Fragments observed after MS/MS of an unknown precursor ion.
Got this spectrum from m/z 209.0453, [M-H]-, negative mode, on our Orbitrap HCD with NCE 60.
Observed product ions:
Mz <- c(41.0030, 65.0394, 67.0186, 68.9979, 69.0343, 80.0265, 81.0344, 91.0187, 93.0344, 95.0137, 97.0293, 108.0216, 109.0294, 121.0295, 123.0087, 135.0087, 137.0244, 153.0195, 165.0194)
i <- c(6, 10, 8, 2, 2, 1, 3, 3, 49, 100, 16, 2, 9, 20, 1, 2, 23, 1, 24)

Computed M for [M-H]-: 209.0453 + 1.0073 = 210.0526
Candidates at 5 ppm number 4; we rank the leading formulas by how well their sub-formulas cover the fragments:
C10H10O5 -1.2 ppm, 100%
C8H12F2O2S -0.1 ppm, 92%
C5H11ClN4O3 +2.9 ppm, 26%
C6H6F4N4 -1.3 ppm, 4%
Best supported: C10H10O5, mass error -1.2 ppm, RDBE 6.
The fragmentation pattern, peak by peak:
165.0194 C8H5O4-, loss of C2H4O
137.0244 C7H5O3-, loss of C3H4O2
121.0295 C7H5O2-, loss of C3H4O3
109.0294 C6H5O2-, loss of C4H4O3
93.0344 C6H5O-, loss of C4H4O4
91.0187 C6H3O-, loss of C4H6O4
67.0186 C4H3O-, loss of C6H6O4
65.0394 C5H5-, loss of C5H4O5
41.0030 C2HO-, loss of C8H8O4
Each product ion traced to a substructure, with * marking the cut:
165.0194 *C(=O)c1c(O)cc(O)cc1C(*)O
109.0294 *c1cc(O)cc(O)c1*
Compound: 3,4-Dihydro-3-methyl-4,6,8-trihydroxy-1H-2-benzopyran-1-one. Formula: C10H10O5. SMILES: CC1OC(=O)c2c(O)cc(O)cc2C1O.
Molecule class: Benzene and substituted derivatives / Benzoic acids and derivatives
